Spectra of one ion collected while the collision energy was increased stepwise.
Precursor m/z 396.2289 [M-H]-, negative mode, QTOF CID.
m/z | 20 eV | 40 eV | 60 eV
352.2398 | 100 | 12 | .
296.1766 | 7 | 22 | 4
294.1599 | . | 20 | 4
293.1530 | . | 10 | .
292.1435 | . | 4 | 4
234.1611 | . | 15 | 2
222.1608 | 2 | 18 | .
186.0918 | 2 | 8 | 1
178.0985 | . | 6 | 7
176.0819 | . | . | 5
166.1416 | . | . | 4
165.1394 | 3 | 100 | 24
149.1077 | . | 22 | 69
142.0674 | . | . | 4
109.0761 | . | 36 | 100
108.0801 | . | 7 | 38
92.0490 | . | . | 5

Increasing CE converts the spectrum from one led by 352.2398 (C22H30N3O-) to one led by 109.0761 (C6H9N2-).
FORMULA	C23H31N3O3
SMILES	CC(C)c1cc(C(=O)N2CCC(C(=O)O)(c3ccccc3)CC2)nn1C(C)(C)C
